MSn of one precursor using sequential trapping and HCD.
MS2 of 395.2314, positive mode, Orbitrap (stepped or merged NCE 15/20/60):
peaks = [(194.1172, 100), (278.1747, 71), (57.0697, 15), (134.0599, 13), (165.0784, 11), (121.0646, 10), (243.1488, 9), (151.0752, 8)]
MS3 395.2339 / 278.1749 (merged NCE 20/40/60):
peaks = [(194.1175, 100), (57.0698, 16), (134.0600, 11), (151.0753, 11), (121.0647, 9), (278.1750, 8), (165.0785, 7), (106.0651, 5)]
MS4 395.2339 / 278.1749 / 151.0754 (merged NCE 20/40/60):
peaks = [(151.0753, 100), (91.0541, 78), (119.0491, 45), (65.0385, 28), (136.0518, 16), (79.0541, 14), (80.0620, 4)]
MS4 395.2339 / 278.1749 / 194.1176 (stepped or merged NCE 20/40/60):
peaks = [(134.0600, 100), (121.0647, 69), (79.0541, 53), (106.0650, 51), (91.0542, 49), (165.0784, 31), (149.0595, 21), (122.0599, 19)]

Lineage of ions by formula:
C24H31N2O3+, minus C8H7N gives C16H24NO3+, minus C7H13NO gives C9H11O2+
C24H31N2O3+, minus C8H7N gives C16H24NO3+, minus C5H8O gives C11H16NO2+
adduct: [M+H]+
formula: C24H30N2O3
smiles: CCOc1ccc(C(CNC(=O)CC(C)C)c2c[nH]c3ccccc23)cc1OC
